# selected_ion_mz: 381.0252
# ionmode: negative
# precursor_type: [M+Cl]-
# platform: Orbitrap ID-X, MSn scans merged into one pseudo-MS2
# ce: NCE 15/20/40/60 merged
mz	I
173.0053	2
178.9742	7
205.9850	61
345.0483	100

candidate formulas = C15H14N4O2S2 (-0.1 ppm), C13H15ClN2O7 (-2.8 ppm), C9H20Cl2N6S2 (-2.9 ppm), C14H18O6S2 (+3.8 ppm), C10H9F3N8OS (-4.1 ppm); 67 CHNOPSFCl formulas within 5 ppm
formula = C15H14N4O2S2
smiles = C=CC1OCCC1NC(=O)Nc1nc2ccc3scnc3c2s1
